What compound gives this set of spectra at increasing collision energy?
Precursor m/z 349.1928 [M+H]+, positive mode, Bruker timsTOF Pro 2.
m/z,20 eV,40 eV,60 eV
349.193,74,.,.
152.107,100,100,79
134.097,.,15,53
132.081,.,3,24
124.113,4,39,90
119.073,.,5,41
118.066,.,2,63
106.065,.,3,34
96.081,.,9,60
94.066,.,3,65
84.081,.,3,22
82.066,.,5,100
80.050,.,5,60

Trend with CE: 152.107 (C9H14NO+) dominant early, 82.066 (C5H8N+) dominant late.
Deduce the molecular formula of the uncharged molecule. C19H25FN2O3
In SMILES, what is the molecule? CCOC(=O)c1ccc(F)c(C)c1NC(=O)C1CCN(C2CC2)CC1
